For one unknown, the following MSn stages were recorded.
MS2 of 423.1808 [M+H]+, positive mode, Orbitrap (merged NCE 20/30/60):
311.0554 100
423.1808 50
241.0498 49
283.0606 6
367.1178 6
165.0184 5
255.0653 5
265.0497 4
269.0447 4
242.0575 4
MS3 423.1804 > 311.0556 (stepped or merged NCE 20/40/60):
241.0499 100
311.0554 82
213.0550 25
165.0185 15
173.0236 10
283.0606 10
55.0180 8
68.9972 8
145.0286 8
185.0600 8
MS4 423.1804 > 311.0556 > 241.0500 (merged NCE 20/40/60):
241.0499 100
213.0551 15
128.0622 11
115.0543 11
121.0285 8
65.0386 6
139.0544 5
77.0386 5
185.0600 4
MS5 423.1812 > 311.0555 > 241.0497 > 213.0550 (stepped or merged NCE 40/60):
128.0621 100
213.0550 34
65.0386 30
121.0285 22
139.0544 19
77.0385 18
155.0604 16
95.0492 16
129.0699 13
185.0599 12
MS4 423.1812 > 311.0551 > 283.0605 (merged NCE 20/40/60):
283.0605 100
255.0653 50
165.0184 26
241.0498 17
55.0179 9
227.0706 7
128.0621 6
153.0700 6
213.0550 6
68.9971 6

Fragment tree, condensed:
C25H27O6+ -(C8H16)-> C17H11O6+ -(C3H2O2)-> C14H9O4+ -(CO)-> C13H9O3+
C25H27O6+ -(C8H16)-> C17H11O6+ -(CO)-> C16H11O5+
Neutral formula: C25H26O6. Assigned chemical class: Flavonoids / Flavones. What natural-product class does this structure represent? Shikimates and Phenylpropanoids / Flavonoids / Flavones. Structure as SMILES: CC(C)=CCc1c(-c2ccc(O)cc2O)oc2c(CC=C(C)C)c(O)cc(O)c2c1=O. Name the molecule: Mulberrin.
